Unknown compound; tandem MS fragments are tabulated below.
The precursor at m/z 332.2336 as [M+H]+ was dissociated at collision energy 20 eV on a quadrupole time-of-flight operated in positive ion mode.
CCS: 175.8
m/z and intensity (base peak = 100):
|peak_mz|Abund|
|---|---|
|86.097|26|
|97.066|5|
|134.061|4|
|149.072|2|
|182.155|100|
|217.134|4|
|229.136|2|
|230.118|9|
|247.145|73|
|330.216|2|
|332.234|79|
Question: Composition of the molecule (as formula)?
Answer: C19H29N3O2
Question: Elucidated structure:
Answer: C(N)(=O)c1cccc(CNCC2(N3CCCCC3)CCOCC2)c1
